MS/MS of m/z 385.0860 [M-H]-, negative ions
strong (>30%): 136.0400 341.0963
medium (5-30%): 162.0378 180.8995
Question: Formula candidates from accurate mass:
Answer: C19H18N2O5S (-0.9 ppm), C20H11FN6O2 (+1.4 ppm), C10H18ClF2N8O2P (-3.7 ppm); 90 CHNOPSFCl formulas within 5 ppm
Question: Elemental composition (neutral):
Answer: C19H18N2O5S
Question: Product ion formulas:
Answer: 341.0963 C18H17N2O3S-; 162.0378 C9H8NS-; 136.0400 C7H6NO2-
Question: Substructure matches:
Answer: amide, carbamate, thioether, benzene ring
Question: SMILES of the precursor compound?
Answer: O1COc2ccc(N3CC(CNC(=O)c4ccccc4SC)OC3=O)cc21
Question: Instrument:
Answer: Orbitrap ID-X
Question: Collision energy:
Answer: NCE 15
